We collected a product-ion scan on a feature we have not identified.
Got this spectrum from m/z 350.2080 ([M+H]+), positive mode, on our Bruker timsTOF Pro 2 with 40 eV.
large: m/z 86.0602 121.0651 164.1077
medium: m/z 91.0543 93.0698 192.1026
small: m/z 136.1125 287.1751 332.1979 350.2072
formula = C18H27N3O4
smiles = CN(C)C(=O)COc1ccccc1CN1CCCC(O)(CC(N)=O)C1
